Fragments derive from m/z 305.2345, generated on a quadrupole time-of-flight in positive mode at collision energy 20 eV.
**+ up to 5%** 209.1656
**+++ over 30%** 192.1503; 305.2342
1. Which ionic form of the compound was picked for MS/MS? [M+H]+
2. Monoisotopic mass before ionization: 304.2263
3. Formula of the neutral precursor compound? C17H28N4O
4. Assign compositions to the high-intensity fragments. 192.1503 C11H18N3+
5. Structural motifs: amide, tertiary amine, piperidine, pyrazole
6. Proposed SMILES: c1cc(C2CCN(C(C)C(=O)NC3CCCC3)CC2)n(C)n1
